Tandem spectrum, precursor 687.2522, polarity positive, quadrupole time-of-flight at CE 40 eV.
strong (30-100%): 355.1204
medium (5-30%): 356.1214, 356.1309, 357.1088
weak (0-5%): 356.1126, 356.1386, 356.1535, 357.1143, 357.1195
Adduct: [2M+Na]+
Formula: C16H20N4O2S
